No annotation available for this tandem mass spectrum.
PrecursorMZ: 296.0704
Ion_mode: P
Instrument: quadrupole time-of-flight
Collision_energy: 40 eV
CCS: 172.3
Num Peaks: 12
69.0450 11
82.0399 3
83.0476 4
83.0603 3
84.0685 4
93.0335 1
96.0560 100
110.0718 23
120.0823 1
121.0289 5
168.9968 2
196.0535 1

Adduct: [M+H]+
Neutral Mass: 295.0627
Precursor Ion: C12H14N3O4S+
Fragments: 110.0718 C5H8N3+, 96.0560 C4H6N3+, 69.0450 C3H5N2+
Formula: C12H13N3O4S
Rdbe: 8
Smiles: c1cc(S(=O)(=O)Nc2cnn(CC)c2)ccc1C(=O)O
